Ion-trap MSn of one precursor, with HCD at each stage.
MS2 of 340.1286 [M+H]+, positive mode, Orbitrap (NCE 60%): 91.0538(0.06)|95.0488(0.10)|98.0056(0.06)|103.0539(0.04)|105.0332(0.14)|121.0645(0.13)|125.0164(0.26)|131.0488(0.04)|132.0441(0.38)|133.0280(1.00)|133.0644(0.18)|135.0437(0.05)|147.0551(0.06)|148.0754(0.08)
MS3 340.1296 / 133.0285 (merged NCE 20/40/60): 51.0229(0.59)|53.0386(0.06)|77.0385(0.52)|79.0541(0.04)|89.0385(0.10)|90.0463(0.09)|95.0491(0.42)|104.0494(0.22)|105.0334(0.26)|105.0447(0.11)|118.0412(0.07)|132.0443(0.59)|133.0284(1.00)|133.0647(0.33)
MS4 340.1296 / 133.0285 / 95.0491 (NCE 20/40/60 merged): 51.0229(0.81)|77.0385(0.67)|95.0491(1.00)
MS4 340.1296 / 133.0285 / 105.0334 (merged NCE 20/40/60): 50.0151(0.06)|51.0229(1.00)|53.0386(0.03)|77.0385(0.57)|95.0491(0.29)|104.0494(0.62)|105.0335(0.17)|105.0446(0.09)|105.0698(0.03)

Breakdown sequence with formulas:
C18H18N3O4+, minus C10H13N3O2 gives C8H5O2+, minus CO gives C7H5O+
formula: C18H17N3O4
smiles: COc1ccc(C(CC2OC(=O)c3ccccc32)=NNC(N)=O)cc1
